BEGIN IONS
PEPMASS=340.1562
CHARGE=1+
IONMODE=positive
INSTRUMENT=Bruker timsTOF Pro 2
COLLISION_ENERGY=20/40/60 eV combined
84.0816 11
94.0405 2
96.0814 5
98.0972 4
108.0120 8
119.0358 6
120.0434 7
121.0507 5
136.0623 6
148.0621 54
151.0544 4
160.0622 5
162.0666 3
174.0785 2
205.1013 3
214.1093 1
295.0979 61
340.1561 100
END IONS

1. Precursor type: [M+H]+
2. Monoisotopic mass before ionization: 339.1477
3. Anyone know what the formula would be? C13H21N7O2S
4. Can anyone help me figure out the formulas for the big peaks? 295.0979 C11H15N6O2S+; 148.0621 C6H6N5+; 84.0816 C5H10N+
5. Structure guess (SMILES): c1nc2ncnc(NCC3CCCCN3S(=O)(=O)N(C)C)c2[nH]1
